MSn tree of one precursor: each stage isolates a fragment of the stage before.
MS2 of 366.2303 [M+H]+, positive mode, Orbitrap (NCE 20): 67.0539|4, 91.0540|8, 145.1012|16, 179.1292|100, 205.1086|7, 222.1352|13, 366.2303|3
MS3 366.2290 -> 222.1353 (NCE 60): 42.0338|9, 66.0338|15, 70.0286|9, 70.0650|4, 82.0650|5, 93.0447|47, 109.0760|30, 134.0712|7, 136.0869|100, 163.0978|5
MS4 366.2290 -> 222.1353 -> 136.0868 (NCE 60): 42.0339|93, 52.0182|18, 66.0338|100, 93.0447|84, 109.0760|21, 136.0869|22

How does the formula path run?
C21H28N5O+ -(C11H12)-> C10H16N5O+ -(C3H6N2O)-> C7H10N3+
{"formula": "C21H27N5O", "smiles": "C=CCCC(NC(=O)N1CCN(c2nccnc2C)CC1)c1ccccc1"}
